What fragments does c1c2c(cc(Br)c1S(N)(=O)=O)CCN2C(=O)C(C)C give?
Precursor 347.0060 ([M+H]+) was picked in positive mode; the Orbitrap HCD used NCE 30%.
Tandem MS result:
(284.0280,100)
(213.9861,64)
(195.9754,44)
(135.0677,30)
(266.0172,24)
(159.1040,6)
(121.0520,6)
(43.0542,4)
(205.1097,3)
(71.0490,3)
(41.0386,2)
